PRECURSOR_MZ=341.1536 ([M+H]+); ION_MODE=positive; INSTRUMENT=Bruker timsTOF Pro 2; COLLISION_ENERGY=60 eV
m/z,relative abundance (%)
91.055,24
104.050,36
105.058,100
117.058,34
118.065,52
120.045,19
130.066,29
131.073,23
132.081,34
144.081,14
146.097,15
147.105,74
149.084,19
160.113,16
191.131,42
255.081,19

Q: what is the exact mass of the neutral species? 340.1457. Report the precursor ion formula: C16H25N2O4S+. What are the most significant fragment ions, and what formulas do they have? 191.131 C12H17NO+; 147.105 C10H13N+; 118.065 C8H8N+; 105.058 C7H7N+; 104.050 C7H6N+. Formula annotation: C16H24N2O4S. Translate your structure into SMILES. C(C)C1CN(c2ccc(S(=O)(=O)N3CCOCC3)cc2)CCO1. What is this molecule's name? 2-ethyl-4-[4-(morpholine-4-sulfonyl)phenyl]morpholine.
